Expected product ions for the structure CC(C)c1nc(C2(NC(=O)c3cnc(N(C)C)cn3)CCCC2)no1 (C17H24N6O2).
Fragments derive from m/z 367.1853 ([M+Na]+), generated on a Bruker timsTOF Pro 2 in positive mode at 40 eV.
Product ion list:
122.070 26 C6H8N3+
150.066 100 C7H8N3O+
167.994 5
288.073 9
367.187 6 C17H24N6NaO2+
CCS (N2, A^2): 219.4
